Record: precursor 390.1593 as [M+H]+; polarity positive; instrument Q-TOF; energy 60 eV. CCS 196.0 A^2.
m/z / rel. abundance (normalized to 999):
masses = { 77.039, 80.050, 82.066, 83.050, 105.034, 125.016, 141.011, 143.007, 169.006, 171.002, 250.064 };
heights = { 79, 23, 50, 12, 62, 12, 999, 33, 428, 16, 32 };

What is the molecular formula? C20H24ClN3O3. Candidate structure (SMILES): O=C(O)c1ccc(CN2CCC(Cc3nc(C4CCC4)no3)CC2)cc1Cl. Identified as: 2-chloro-4-({4-[(3-cyclobutyl-1,2,4-oxadiazol-5-yl)methyl]piperidin-1-yl}methyl)benzoic acid.
